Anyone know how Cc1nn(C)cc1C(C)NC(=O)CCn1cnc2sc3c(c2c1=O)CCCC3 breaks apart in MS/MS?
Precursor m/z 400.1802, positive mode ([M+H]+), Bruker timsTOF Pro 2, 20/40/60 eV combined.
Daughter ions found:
304.1121	2
278.0965	4
261.0701	8
207.0596	8
123.0920	100
Ion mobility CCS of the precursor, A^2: 184.4
